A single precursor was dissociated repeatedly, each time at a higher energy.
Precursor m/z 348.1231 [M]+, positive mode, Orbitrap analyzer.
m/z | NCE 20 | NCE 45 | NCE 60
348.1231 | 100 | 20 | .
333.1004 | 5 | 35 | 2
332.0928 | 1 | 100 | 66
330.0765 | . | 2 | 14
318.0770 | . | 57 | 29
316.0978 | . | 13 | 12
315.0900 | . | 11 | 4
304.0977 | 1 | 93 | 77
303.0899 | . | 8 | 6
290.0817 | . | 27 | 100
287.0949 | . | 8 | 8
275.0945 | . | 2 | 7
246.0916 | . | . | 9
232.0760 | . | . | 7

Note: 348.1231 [C21H18NO4+] is the top peak at low CE, replaced by 290.0817 [C18H12NO3+] once the energy is high.
Formula	C21H18NO4+
Class	Quaternary benzophenanthridine alkaloids
Np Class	Alkaloids / Tyrosine alkaloids / Isoquinoline alkaloids
Name	chelerythrine
Smiles	COc1ccc2c(c[n+](C)c3c4cc5c(cc4ccc23)OCO5)c1OC
Reported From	Sanguinaria canadensis, Eschscholzia californica, Chelidonium majus and 40 more
